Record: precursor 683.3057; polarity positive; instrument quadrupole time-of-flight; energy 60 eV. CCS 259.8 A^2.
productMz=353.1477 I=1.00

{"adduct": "[2M+Na]+", "formula": "C18H22N2O4", "precursor_ion": "C36H44N4NaO8+", "fragments": "353.1477 C18H22N2NaO4+", "rdbe": "9"}
